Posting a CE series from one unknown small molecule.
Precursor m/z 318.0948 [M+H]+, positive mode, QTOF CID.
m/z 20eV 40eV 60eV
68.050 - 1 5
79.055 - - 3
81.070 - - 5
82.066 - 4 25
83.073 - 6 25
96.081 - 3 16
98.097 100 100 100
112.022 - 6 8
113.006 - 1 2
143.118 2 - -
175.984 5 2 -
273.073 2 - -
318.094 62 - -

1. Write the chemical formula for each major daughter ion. 98.097 C6H12N+; 96.081 C6H10N+; 83.073 C5H9N+; 82.066 C5H8N+
2. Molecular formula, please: C12H19N3O3S2
3. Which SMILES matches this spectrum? CC1(C)CCNC1C(=O)NCc1ccc(S(N)(=O)=O)s1
4. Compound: 3,3-dimethyl-N-[(5-sulfamoylthiophen-2-yl)methyl]pyrrolidine-2-carboxamide
